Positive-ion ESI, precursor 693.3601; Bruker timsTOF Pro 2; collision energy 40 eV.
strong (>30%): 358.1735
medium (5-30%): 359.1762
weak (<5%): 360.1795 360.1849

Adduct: [2M+Na]+
Neutral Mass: 335.1845
Formula: C17H25N3O4
Fragments: 358.1735 C17H25N3NaO4+
